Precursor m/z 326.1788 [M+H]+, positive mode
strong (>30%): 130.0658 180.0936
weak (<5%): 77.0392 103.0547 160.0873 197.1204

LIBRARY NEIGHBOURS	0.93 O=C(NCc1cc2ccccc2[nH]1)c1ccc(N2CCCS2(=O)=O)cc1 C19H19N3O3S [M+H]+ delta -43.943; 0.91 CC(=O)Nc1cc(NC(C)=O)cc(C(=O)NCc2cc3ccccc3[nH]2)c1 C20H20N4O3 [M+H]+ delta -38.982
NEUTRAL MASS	325.1703
CANDIDATE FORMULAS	C12H28ClN5OS (+3.7 ppm), C18H20FN5 (+3.8 ppm), C13H27NO8 (-6.6 ppm), C9H24ClN9O2 (-8.1 ppm), C15H26F3NOS (+8.6 ppm); 25 CHNOPSFCl formulas within 10 ppm
FORMULA	C18H20FN5
PRECURSOR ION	C18H21FN5+
FRAGMENTS	197.1204 C9H14FN4+, 180.0936 C9H11FN3+, 160.0873 C9H10N3+, 130.0658 C9H8N+
GROUPS	secondary amine, benzene ring, indole, pyrrolidine
SMILES	FC1CC(CNCc2cccc3[nH]ccc23)N(c2cccnn2)C1
INSTRUMENT	Bruker timsTOF Pro 2
COLLISION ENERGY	40 eV
